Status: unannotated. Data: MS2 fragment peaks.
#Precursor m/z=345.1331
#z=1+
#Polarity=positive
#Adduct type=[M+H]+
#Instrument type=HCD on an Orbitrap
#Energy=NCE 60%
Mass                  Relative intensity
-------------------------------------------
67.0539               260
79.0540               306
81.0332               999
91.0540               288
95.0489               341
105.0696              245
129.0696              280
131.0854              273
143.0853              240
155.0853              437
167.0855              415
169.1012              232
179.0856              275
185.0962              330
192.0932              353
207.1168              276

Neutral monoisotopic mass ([M+H]+): 345.1331 - 1.0073 = 344.1258 Da
Formula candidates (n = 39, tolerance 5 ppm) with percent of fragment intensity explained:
C13H13FN10O +0.1 ppm, 100%
C19H20O6 -0.5 ppm, 100%
C20H24OS2 -3.0 ppm, 100%
C10H14F2N10O2 -3.2 ppm, 100%
C20H16N4O2 -4.4 ppm, 100%
Rather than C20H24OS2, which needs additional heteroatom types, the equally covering C19H20O6 is selected (-0.5 ppm, RDBE 10).
Here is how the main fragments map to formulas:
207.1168 C16H15+, loss of C3H6O6
185.0962 C13H13O+, loss of C6H8O5
167.0855 C13H11+, loss of C6H10O6
155.0853 C12H11+, loss of C7H10O6
129.0696 C10H9+, loss of C9H12O6
95.0489 C6H7O+, loss of C13H14O5
91.0540 C7H7+, loss of C12H14O6
81.0332 C5H5O+, loss of C14H16O5
79.0540 C6H7+, loss of C13H14O6
Metabolite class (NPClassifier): Terpenoids > Diterpenoids
Organisms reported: Teucrium chamaedrys, Teucrium divaricatum, Teucrium webbianum, Teucrium polium, among others
Best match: Teucrin A (C19H20O6), SMILES CC1C(O)C2OC(=O)C3=C2C(CCC3)C12CC(c1ccoc1)OC2=O
